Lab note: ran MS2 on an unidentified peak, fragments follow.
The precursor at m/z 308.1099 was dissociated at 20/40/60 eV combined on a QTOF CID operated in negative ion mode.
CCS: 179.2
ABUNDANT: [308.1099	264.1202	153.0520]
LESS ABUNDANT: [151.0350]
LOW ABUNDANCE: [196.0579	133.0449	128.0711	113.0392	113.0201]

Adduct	[M-H]-
Neutral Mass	309.1176
Precursor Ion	C16H16F2NO3-
Fragments	264.1202 C15H16F2NO-; 196.0579 C10H8F2NO-; 153.0520 C9H7F2-; 151.0350 C9H5F2-; 113.0201 C6H3F2-
Neutral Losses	CO2 (carbon dioxide) to 264.1202
Formula	C16H17F2NO3
Rdbe	8
Groups	carboxylic acid; amide; benzene ring; piperidine; aryl fluoride
Smiles	O=C(O)C1CCCN(C(=O)C2CC2c2ccc(F)c(F)c2)C1
Name	(3S)-1-[2-(3,4-difluorophenyl)cyclopropanecarbonyl]piperidine-3-carboxylic acid
